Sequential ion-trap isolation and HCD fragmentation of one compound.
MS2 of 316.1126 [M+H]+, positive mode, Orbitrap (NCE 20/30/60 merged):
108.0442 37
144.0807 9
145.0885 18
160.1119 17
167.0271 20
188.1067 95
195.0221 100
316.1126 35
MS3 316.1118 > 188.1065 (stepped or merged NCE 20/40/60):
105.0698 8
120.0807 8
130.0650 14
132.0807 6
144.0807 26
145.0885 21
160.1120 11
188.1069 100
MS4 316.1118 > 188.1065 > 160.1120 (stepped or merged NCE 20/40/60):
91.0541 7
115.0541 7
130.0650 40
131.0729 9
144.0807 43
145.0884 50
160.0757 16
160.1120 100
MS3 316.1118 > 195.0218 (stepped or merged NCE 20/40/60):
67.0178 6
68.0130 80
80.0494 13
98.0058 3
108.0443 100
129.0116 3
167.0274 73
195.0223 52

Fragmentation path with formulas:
C16H18N3O2S+ -(C4H4N2OS)-> C12H14NO+ -(CO)-> C11H14N+
C16H18N3O2S+ -(C8H11N)-> C8H7N2O2S+
Write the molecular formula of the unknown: C16H17N3O2S. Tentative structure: Cc1cccc(C)c1NC(=O)CC1CSc2nccc(=O)n21.
